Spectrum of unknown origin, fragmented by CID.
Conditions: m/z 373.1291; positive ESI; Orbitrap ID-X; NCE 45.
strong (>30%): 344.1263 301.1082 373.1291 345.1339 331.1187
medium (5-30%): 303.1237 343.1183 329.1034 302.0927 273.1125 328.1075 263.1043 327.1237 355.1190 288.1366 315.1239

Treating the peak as [M+H]+ leaves a neutral of 373.1291 - 1.0073 = 372.1218 Da.
Even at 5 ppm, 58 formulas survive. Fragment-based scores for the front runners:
C11H14F2N10O3 0.0 ppm, 100%
C13H17F5N4O3 -0.7 ppm, 100%
C21H16N4O3 -1.1 ppm, 100%
C12H18FN8O3P -1.4 ppm, 100%
Equal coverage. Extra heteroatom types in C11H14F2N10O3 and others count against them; C21H16N4O3 stands (-1.1 ppm, RDBE 16).
What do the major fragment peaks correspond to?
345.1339 C20H17N4O2+, loss of carbon monoxide (CO)
344.1263 C20H16N4O2+, loss of CHO
343.1183 C20H15N4O2+, loss of formaldehyde (CH2O)
331.1187 C19H15N4O2+, loss of C2H2O
329.1034 C19H13N4O2+, loss of C2H4O
328.1075 C20H14N3O2+, loss of CH3NO
303.1237 C18H15N4O+, loss of C3H2O2
301.1082 C18H13N4O+, loss of C3H4O2
273.1125 C17H13N4+, loss of C4H4O3
Suggested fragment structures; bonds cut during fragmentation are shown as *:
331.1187 *c1oc2nc3c(c(C)nn3-c3ccccc3)c(-c3ccco3)c2c1N
329.1034 *c1oc2nc3c(c(C)nn3-c3ccccc3)c(-c3ccco3)c2c1N
The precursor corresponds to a C21H16N4O3 species with structure CC(=O)c1oc2nc3c(c(C)nn3-c3ccccc3)c(-c3ccco3)c2c1N.
